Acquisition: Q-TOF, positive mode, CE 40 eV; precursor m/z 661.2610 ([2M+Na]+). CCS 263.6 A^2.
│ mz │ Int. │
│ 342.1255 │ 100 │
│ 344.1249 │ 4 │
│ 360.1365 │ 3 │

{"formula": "C16H21N3O2S"}
